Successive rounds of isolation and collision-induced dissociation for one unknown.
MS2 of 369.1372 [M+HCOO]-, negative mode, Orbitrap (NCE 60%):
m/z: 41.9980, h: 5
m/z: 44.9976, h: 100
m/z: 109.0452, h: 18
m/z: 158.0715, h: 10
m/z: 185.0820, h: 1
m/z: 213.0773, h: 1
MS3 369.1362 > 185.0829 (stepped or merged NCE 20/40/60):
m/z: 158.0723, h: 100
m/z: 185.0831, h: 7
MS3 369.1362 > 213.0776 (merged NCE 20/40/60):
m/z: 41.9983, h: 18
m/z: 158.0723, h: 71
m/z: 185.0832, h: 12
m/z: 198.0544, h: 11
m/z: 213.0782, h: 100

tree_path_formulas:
C19H18FN4O3- -(C9H9FO3)-> C10H9N4-
C19H18FN4O3- -(C8H9FO2)-> C11H9N4O-
1. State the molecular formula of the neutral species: C18H17FN4O
2. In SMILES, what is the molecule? Cn1nccc1-c1cncc(CNC(=O)Cc2ccc(F)cc2)c1
